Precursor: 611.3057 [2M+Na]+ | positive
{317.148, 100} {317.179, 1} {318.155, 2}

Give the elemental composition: C15H22N2O4. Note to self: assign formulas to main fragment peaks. 317.148 C15H22N2NaO4+. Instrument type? Bruker timsTOF Pro 2. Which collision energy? 40 eV. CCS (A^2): 234.0.
